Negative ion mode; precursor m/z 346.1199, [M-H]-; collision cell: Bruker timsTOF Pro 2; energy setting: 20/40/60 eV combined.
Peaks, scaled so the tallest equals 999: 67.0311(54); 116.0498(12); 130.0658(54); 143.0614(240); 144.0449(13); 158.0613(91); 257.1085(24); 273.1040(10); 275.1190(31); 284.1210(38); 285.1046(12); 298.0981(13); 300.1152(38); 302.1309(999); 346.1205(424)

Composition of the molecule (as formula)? C20H17N3O3
SMILES: O=C(O)C1Cc2ccccc2CN1C(=O)c1cccc(-n2cccn2)c1
